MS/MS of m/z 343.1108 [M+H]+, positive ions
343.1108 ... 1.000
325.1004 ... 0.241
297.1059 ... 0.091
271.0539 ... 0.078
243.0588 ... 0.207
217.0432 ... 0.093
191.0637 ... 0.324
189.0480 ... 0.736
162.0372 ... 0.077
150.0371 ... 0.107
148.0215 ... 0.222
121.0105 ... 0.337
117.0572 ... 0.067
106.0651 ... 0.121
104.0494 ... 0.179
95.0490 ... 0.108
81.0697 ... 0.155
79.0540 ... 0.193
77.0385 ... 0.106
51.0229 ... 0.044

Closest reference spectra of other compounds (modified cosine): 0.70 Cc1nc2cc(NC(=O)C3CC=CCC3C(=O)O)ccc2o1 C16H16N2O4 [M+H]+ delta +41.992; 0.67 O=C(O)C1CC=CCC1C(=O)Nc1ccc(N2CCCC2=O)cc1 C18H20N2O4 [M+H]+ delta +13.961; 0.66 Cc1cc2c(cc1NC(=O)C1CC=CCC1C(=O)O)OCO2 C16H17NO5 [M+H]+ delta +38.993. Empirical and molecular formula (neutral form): C18H18N2O3S. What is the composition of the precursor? C18H19N2O3S+. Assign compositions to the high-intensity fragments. 325.1004 C18H17N2O2S+, 243.0588 C13H11N2OS+, 191.0637 C10H11N2S+, 189.0480 C10H9N2S+, 79.0540 C6H7+. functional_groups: carboxylic acid, amide, benzene ring, thiazole. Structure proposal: Cc1nc(-c2ccc(NC(=O)C3CC=CCC3C(=O)O)cc2)cs1. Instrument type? Orbitrap ID-X, MSn scans merged into one pseudo-MS2. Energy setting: NCE 20/40/45/60 merged.
